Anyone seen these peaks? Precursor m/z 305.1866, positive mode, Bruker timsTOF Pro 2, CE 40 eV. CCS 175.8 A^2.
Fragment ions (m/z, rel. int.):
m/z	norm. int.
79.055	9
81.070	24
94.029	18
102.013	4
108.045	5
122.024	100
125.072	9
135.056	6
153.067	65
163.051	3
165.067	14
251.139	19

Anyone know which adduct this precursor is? [M+H]+
Annotated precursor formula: C17H25N2O3+
Assign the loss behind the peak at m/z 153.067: C10H16O
Formula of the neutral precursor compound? C17H24N2O3
Annotated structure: C1CCCC(CN(C)C(=O)c2ccnc(OC3CCC3)c2)O1
